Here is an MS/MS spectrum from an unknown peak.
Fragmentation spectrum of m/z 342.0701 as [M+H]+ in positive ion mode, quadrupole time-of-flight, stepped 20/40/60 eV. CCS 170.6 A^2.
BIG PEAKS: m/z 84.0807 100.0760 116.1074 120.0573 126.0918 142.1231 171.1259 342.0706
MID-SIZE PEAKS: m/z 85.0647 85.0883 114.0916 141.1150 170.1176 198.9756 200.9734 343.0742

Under [M+H]+, neutral M equals 342.0701 - 1.0073 = 341.0628 Da.
Elemental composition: C15H20BrNO3, +0.5 ppm, RDBE 6.
Interpretation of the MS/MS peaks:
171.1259 C9H17NO2+, loss of C6H4BrO
142.1231 C8H16NO+, loss of C7H5BrO2
126.0918 C7H12NO+, loss of C8H9BrO2
120.0573 C8H8O+, loss of C7H13BrNO2
116.1074 C6H14NO+, loss of C9H7BrO2
So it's c1(Br)cccc(OC(C)C(=O)N2CCC(COC)C2)c1, which fits C15H20BrNO3.
Chiral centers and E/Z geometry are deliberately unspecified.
